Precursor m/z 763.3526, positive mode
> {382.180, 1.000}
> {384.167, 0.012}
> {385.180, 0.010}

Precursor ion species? [2M+H]+. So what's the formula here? C18H27N3O4S. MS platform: Bruker timsTOF Pro 2. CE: 20 eV. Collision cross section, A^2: 265.2.
